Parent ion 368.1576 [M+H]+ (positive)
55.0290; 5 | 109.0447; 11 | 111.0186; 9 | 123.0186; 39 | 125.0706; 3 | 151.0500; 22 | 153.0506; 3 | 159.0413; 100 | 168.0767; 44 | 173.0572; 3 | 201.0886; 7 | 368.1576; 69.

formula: C18H20F3N3O2
fragments: 201.0886 C11H12F3+; 168.0767 C7H10N3O2+; 159.0413 C8H6F3+; 151.0500 C7H7N2O2+; 123.0186 C5H3N2O2+; 111.0186 C4H3N2O2+; 109.0447 C7H6F+; 55.0290 C2H3N2+
name: N-{2-methyl-1-[3-(trifluoromethyl)phenyl]propyl}-5H,6H,7H-pyrazolo[3,2-b][1,3]oxazine-3-carboxamide
smiles: CC(C)C(NC(=O)c1cnn2c1OCCC2)c1cccc(C(F)(F)F)c1
instrument: Orbitrap ID-X, MSn scans merged into one pseudo-MS2
collision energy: merged NCE 15/20/30/40/60
